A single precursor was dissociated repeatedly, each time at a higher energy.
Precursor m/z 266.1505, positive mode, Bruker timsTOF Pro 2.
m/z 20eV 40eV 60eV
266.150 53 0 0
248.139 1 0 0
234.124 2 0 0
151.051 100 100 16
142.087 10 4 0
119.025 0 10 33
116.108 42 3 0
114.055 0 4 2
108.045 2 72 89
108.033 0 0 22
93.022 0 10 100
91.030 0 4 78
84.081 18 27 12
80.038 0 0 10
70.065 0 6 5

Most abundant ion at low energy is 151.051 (C7H7N2O2+); at high energy it is 93.022 (C5H3NO+).
Q: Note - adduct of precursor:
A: [M+H]+
Q: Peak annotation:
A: 151.051 C7H7N2O2+; 119.025 C6H3N2O+; 116.108 C6H14NO+; 108.045 C6H6NO+; 108.033 C5H4N2O+; 93.022 C5H3NO+; 91.030 C5H3N2+; 84.081 C5H10N+
Q: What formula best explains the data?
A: C13H19N3O3
Q: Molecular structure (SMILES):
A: c1(NC(=O)N2CCC(OC)CC2)cccc(OC)n1
